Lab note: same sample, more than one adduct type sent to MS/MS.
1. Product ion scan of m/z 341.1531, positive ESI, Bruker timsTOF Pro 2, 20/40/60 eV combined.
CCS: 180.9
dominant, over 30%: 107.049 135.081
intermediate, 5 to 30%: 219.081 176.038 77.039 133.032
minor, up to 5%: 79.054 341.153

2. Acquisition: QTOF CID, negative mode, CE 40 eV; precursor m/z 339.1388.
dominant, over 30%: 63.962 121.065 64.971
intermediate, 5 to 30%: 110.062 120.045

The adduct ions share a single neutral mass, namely 340.1458 from 341.1531 as [M+H]+, 340.1461 from 339.1388 as [M-H]-.
1. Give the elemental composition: C16H24N2O4S
2. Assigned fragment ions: from the [M+H]+ precursor, 176.038 C6H10NO3S+, 135.081 C9H11O+, 133.032 C5H9O2S+, 107.049 C7H7O+, 77.039 C6H5+
3. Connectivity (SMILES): CCOc1ccc(CN(C)C(=O)NCC2CCS(=O)(=O)C2)cc1
